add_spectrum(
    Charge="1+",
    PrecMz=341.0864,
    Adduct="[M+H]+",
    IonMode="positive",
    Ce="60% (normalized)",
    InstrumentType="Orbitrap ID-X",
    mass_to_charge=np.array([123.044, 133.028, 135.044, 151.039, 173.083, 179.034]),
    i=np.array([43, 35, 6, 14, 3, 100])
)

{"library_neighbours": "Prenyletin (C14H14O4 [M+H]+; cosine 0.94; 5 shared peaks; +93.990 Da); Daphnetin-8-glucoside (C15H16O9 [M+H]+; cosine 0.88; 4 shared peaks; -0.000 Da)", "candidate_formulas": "C15H16O9 (-0.9 ppm), C10H19F3O7S (-3.6 ppm), C14H20ClF2O3P (-4.5 ppm); 51 CHNOPSFCl formulas within 5 ppm", "formula": "C15H16O9", "fragments": "179.034 C9H7O4+; 151.039 C8H7O3+; 133.028 C8H5O2+", "rdbe": "8", "class": "Phenylpropanoids and polyketides > Coumarins and derivatives", "np_class": "Shikimates and Phenylpropanoids > Coumarins > Simple coumarins", "name": "Cichoriin", "smiles": "O=c1ccc2cc(O)c(OC3OC(CO)C(O)C(O)C3O)cc2o1"}
